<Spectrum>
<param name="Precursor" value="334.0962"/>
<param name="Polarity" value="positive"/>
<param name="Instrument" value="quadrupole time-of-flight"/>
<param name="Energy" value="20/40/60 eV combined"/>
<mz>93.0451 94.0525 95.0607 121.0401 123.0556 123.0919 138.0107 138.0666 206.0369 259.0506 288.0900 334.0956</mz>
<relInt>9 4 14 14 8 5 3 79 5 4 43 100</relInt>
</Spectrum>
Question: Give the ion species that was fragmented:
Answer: [M+H]+
Question: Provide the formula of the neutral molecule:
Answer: C16H16ClN3O3
Question: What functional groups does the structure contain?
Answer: carboxylic acid; amide; benzene ring; aryl chloride
Question: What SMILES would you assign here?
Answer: n1ncc(C(=O)NC(CC)(C(=O)O)c2ccc(Cl)cc2)cc1C
